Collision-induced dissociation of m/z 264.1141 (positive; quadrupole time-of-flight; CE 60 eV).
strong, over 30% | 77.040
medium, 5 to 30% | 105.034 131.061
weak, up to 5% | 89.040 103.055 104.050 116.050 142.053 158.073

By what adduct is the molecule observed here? [M+H]+. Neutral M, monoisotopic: 263.1059. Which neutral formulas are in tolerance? C16H13N3O (+3.7 ppm), C8H17N5O3S (+6.1 ppm), C11H13F4N3 (+8.6 ppm); 17 CHNOPSFCl formulas within 10 ppm. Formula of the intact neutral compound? C16H13N3O. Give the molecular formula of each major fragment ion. 105.034 C7H5O+, 89.040 C7H5+, 77.040 C6H5+. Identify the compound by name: N-[4-(1H-pyrazol-3-yl)phenyl]benzamide. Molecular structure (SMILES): c1(NC(=O)c2ccccc2)ccc(-c2cc[nH]n2)cc1.
